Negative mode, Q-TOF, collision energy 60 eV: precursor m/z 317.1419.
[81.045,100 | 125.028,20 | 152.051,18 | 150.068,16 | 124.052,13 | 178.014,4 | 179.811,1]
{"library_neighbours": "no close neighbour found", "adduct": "[M-H]-", "formula": "C16H19FN4O2", "smiles": "COc1cc(F)ccc1N1CCN(C(=O)c2c[nH]c(C)n2)CC1"}
